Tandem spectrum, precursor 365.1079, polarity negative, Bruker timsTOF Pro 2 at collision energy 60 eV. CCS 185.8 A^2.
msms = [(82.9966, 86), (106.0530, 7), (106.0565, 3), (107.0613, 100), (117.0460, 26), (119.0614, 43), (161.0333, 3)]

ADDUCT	[M-H]-
CANDIDATE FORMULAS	C19H18N4O2S (+0.4 ppm), C10H19ClN8O5 (-4.1 ppm), C12H21ClFN6O2P (+4.3 ppm), C24H15FN2O (-4.5 ppm), C11H16F6N4O3 (+6.9 ppm); 122 CHNOPSFCl formulas within 10 ppm
FORMULA	C19H18N4O2S
FRAGMENTS	119.0614 C7H7N2-; 117.0460 C7H5N2-; 107.0613 C6H7N2-; 106.0530 C6H6N2-; 82.9966 C4H3S-
SMILES	O=C(Nc1cccc(C(=O)N2CCCC2c2ncc[nH]2)c1)c1cccs1
